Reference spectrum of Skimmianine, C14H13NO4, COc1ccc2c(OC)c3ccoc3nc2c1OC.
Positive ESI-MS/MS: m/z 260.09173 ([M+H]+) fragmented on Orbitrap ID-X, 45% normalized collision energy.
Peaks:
high [above 30% of base peak]: 199.06308 [C12H9NO2+], 227.05815 [C13H9NO3+] | mid [5-30%]: 184.03969 [C11H6NO2+], 216.06606 [C12H10NO3+], 230.04527 [C12H8NO4+], 244.06096 [C13H10NO4+], 245.06865 [C13H11NO4+] | low [below 5%]: 202.05028 [C11H8NO3+], 212.03473 [C12H6NO3+], 260.09192 [C14H14NO4+]
